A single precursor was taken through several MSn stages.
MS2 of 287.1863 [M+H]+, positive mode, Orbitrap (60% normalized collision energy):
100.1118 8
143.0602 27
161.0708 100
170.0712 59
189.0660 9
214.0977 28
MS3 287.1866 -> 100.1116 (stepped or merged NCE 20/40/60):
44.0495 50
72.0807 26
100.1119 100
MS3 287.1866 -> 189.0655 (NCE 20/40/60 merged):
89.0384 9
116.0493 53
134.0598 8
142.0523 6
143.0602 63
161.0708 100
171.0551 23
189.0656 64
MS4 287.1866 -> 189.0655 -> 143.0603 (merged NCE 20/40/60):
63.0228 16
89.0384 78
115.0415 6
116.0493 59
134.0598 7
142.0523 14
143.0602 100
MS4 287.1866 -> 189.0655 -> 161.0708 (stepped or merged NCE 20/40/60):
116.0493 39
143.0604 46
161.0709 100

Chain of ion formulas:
C16H23N4O+ -(C10H9N3O)-> C6H14N+
Best-fit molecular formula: C16H22N4O. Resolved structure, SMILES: CCN(CC)CCNC(=O)c1ccc2cc(N)ccc2n1. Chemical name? 6-amino-N-(2-(diethylamino)ethyl)quinoline-2-carboxamide.
